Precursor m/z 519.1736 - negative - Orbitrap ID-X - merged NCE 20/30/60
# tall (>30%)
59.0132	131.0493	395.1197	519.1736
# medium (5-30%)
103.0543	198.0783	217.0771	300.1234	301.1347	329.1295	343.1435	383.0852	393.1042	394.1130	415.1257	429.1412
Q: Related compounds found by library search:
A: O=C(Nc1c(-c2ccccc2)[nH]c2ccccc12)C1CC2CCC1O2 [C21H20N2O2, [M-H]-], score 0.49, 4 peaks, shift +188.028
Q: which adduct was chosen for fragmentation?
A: [M-H]-
Q: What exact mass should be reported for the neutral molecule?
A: 520.1821
Q: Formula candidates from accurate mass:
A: C26H27F3N2O6 (-2.4 ppm), C19H28Cl2F2N10O (+3.1 ppm), C27H31F3N2OS2 (-4.1 ppm), C18H27F6N6O3P (+4.3 ppm); 220 CHNOPSFCl formulas within 5 ppm
Q: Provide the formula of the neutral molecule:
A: C26H27F3N2O6
Q: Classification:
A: N-alkylindoles
Q: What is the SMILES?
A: C1(F)(F)Oc2ccc(C3(C(=O)Nc4cc5cc(C(C)(C)CO)n(CC(O)CO)c5cc4F)CC3)cc2O1
Q: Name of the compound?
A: Tezacaftor
